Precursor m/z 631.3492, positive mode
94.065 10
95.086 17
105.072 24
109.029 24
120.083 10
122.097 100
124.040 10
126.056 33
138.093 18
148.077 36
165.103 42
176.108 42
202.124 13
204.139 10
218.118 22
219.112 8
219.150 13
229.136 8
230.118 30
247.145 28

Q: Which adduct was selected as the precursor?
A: [2M+H]+
Q: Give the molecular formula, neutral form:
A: C16H21N5O2
Q: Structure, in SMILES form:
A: NC1CC12CCC(NC(=O)c1ccc(Cn3ccnn3)o1)CC2
Q: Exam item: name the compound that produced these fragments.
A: N-{1-aminospiro[2.5]octan-6-yl}-5-[(1H-1,2,3-triazol-1-yl)methyl]furan-2-carboxamide
Q: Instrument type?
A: Bruker timsTOF Pro 2
Q: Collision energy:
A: 60 eV
Q: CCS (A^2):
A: 252.9
